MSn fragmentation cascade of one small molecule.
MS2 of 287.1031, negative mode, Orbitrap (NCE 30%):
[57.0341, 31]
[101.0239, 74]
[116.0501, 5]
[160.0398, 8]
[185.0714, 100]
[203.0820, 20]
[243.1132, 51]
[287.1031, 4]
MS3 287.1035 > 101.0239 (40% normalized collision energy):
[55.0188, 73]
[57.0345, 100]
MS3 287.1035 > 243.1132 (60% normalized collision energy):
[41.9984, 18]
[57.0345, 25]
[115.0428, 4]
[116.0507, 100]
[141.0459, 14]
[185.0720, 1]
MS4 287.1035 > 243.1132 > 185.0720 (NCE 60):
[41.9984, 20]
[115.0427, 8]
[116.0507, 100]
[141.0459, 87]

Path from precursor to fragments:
C15H15N2O4- -(C11H10N2O)-> C4H5O3-
C15H15N2O4- -(CO2)-> C14H15N2O2- -(C3H6O)-> C11H9N2O-
Which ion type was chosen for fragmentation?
[M-H]-
Proposed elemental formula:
C15H16N2O4
Any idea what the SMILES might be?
O=C(O)CC1COCCN1C(=O)c1cccc2cc[nH]c12
